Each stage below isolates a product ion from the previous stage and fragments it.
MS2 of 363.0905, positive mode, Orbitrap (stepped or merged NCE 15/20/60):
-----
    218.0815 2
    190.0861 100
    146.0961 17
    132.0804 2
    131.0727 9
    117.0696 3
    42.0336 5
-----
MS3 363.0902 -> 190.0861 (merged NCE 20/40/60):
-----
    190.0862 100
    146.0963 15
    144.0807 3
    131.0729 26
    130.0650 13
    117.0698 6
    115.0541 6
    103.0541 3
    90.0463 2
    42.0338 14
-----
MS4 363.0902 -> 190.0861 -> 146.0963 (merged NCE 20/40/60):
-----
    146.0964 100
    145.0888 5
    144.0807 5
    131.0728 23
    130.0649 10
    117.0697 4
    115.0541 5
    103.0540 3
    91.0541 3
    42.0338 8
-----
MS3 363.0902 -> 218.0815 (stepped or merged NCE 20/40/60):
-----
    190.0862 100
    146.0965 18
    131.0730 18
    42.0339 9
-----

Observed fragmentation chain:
C18H17ClFN2O3+ -(C7H5ClFNO)-> C11H12NO2+ -(CO2)-> C10H12N+
C18H17ClFN2O3+ -(C6H5ClFN)-> C12H12NO3+
Anyone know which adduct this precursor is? [M+H]+. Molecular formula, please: C18H16ClFN2O3. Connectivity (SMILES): COC(=O)N1CCc2ccccc2C1C(=O)Nc1ccc(F)c(Cl)c1.
